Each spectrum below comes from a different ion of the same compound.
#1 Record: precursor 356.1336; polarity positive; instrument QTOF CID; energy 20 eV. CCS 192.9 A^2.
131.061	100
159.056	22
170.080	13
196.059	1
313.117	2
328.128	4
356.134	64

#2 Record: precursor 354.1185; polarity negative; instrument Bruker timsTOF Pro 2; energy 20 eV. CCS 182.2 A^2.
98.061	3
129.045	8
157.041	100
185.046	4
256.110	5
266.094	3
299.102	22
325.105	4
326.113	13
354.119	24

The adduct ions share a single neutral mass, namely 355.1263 from 356.1336 as [M+H]+; 355.1258 from 354.1185 as [M-H]-.
Question: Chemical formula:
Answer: C15H16F3N5O2
Question: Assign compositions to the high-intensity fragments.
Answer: from the [M-H]- precursor, 185.046 C9H5N4O-
Question: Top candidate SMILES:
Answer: CC1C(C(F)(F)F)OCCN1C(=O)Cc1ccc(-n2cnnn2)cc1
